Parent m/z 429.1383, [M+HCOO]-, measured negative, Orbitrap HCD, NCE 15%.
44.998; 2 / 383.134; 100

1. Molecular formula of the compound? C17H19F3N4O3
2. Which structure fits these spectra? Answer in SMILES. O=C(CCn1ccnn1)NC1(c2cccc(OC(F)(F)F)c2)CCOCC1
